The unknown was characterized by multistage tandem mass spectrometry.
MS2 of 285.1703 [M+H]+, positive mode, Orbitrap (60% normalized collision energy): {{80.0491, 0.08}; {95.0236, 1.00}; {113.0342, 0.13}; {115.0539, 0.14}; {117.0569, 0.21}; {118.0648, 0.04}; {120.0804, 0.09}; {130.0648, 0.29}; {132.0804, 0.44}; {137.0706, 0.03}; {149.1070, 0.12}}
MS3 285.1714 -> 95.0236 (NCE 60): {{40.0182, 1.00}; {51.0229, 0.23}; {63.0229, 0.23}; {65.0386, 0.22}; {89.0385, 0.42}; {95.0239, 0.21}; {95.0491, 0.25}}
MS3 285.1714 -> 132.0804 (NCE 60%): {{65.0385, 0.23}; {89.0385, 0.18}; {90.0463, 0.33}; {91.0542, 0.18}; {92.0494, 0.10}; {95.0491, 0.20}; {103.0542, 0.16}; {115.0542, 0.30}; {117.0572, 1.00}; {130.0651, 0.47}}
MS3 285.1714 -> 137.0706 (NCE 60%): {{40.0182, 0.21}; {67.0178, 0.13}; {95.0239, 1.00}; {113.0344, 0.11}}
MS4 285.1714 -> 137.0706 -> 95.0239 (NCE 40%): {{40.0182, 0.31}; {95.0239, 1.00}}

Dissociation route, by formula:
C16H21N4O+ -(C12H18N2)-> C4H3N2O+
C16H21N4O+ -(C7H11N3O)-> C9H10N+
C16H21N4O+ -(C9H12N2)-> C7H9N2O+ -(C3H6)-> C4H3N2O+
- Which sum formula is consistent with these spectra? C16H20N4O
- Annotated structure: CC(C)n1nccc1C(=O)N1CCCC1c1cccnc1
